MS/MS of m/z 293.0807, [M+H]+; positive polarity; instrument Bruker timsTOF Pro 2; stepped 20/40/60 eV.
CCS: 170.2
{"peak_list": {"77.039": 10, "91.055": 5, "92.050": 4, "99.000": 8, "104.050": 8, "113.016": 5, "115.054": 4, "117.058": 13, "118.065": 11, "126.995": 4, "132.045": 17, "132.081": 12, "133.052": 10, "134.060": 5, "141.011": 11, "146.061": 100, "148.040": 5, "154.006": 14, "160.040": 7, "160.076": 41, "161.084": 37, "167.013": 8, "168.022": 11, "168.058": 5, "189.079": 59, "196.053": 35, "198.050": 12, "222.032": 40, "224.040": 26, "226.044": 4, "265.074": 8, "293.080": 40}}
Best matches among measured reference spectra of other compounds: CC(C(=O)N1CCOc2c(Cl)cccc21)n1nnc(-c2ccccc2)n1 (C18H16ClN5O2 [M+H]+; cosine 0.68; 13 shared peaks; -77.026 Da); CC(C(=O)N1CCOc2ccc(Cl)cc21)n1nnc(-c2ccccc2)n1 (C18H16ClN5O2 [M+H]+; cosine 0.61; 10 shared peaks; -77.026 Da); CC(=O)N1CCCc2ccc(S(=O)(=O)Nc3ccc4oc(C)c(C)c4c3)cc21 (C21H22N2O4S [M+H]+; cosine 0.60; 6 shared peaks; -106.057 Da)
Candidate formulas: C7H17FN2O7S (-2.1 ppm), C13H13ClN4O2 (+2.5 ppm), C13H15F3O2S (-3.6 ppm), C12H17ClO6 (+7.0 ppm); 57 CHNOPSFCl formulas within 10 ppm
MolecularFormula: C13H13ClN4O2
For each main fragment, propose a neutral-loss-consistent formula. 222.032 C11H9ClNO2+, 160.076 C10H10NO+, 146.061 C9H8NO+
Functional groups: amide, benzene ring, aryl chloride
Any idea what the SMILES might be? CC1CN(C(=O)Cn2ccnn2)c2cccc(Cl)c2O1
